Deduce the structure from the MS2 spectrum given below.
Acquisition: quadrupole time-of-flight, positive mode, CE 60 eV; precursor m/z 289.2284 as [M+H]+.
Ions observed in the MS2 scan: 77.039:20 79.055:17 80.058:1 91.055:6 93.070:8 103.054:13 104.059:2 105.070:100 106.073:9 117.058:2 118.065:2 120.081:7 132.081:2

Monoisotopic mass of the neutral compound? 288.2202
Which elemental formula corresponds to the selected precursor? C18H29N2O+
Give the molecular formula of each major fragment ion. 120.081 C8H10N+; 105.070 C8H9+; 103.054 C8H7+; 93.070 C7H9+; 91.055 C7H7+; 79.055 C6H7+; 77.039 C6H5+
m/z 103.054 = C8H7+
m/z 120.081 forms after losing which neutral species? C10H19NO
Fingerprint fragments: 91.055 = benzyl/tropylium, 77.039 = phenyl
Which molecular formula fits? C18H28N2O
RDB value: 6
Substructures: alcohol; secondary amine; tertiary amine; benzene ring; piperidine
Candidate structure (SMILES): CC(NCc1ccccc1CN1CCC(O)CC1)C1CC1
Putative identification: 1-[(2-{[(1-cyclopropylethyl)amino]methyl}phenyl)methyl]piperidin-4-ol
